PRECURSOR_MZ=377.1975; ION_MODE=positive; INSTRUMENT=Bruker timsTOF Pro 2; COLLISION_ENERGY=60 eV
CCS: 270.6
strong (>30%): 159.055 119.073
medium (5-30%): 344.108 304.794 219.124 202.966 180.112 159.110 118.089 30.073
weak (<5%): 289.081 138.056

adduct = [M+H]+
formula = C22H24N4O2
name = 1-[5-({1-[5-(3,4-dimethylphenyl)-1,3,4-oxadiazol-2-yl]ethyl}amino)-2,3-dihydro-1H-indol-1-yl]ethan-1-one
smiles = CC(=O)N1CCc2cc(NC(C)c3nnc(-c4ccc(C)c(C)c4)o3)ccc21
